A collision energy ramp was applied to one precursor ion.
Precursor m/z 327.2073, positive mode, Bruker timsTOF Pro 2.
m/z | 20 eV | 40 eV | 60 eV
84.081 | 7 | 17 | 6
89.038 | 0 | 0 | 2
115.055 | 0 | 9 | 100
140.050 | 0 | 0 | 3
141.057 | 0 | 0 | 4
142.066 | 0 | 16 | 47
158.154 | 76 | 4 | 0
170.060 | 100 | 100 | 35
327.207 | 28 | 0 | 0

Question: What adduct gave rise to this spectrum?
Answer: [M+H]+
Question: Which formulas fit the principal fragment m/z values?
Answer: 170.060 C11H8NO+; 158.154 C9H20NO+; 142.066 C10H8N+; 84.081 C5H10N+
Question: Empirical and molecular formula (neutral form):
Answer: C20H26N2O2
Question: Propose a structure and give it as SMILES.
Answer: C(=O)(c1c[nH]cc1-c1ccccc1)N1CCC(OCC(C)C)CC1
